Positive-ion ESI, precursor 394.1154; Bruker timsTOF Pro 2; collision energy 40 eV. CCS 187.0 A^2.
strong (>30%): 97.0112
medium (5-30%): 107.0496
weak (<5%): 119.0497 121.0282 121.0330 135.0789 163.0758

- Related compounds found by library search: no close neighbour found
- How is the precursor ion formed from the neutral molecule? [M+H]+
- what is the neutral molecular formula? C19H23NO4S2
- Deduced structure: CCCOc1ccccc1C(=O)N(Cc1cccs1)C1CCS(=O)(=O)C1
